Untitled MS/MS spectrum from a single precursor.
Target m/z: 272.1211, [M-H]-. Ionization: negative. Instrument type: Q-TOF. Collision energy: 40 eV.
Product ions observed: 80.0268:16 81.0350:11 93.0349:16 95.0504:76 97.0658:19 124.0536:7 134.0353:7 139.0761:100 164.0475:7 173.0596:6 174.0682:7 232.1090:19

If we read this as [M-H]-, the neutral should be 272.1211 + 1.0073 = 273.1284 Da.
Of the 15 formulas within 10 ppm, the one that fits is C12H17F2N3O2 (-1.9 ppm, RDBE 5).
Formulas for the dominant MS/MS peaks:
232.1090 C12H14N3O2-, loss of F2H2
97.0658 C6H9O-, loss of C6H7F2N3O
95.0504 C6H7O-, loss of C6H9F2N3O
93.0349 C6H5O-, loss of C6H11F2N3O
81.0350 C5H5O-, loss of C7H11F2N3O
Putative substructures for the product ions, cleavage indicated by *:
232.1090 *C(*)c1n[nH]c(C)c1NC(=O)C1OC(C)CC1C
97.0658 *C1OC(C)CC1C
Matched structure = N-[3-(difluoromethyl)-5-methyl-1H-pyrazol-4-yl]-3,5-dimethyloxolane-2-carboxamide, C12H17F2N3O2, Cc1[nH]nc(C(F)F)c1NC(=O)C1OC(C)CC1C
